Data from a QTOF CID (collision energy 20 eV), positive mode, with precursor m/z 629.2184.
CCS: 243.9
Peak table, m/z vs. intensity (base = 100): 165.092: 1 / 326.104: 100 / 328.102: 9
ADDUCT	[2M+Na]+
FORMULA	C13H21NO5S
SMILES	COCCS(=O)(=O)NC(C)c1cc(OC)ccc1OC
